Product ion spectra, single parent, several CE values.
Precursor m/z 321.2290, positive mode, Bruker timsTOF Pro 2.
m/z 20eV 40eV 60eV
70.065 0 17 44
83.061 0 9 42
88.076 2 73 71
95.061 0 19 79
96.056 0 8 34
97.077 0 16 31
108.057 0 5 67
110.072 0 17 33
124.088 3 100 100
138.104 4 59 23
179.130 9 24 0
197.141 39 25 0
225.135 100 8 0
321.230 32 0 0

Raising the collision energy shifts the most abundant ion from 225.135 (C10H17N4O2+) to 124.088 (C6H10N3+).
Question: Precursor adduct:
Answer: [M+H]+
Question: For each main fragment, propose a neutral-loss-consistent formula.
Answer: 225.135 C10H17N4O2+, 197.141 C9H17N4O+, 179.130 C9H15N4+, 138.104 C7H12N3+, 124.088 C6H10N3+, 110.072 C5H8N3+, 108.057 C5H6N3+, 97.077 C5H9N2+
Question: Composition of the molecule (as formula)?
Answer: C17H28N4O2
Question: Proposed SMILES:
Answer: C1CN(CCOC2CCCCCC2)CC(=O)N1c1cnn(C)c1
